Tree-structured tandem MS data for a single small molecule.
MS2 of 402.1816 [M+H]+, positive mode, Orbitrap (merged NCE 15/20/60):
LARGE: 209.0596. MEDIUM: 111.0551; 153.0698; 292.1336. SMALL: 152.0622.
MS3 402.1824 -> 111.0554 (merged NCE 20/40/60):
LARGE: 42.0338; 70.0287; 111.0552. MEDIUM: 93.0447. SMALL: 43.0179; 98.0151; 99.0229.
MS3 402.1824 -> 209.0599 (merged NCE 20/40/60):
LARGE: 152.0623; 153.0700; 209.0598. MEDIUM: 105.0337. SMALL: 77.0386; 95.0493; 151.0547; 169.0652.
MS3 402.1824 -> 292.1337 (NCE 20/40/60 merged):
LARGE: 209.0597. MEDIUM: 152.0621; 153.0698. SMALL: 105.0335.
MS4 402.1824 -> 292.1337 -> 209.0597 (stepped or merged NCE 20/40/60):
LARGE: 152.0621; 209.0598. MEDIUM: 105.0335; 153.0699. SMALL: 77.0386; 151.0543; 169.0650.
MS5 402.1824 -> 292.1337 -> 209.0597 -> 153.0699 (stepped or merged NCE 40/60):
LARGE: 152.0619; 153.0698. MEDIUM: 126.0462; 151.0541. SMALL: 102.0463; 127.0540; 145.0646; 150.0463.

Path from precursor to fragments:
C24H24N3O3+ -(C19H17NO2)-> C5H7N2O+
C24H24N3O3+ -(C10H15N3O)-> C14H9O2+
C24H24N3O3+ -(C5H6N2O)-> C19H18NO2+ -(C5H9N)-> C14H9O2+ -(C2O2)-> C12H9+
1. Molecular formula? C24H23N3O3
2. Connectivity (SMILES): Cc1nccc(OC2CCN(C(=O)c3ccccc3C(=O)c3ccccc3)CC2)n1
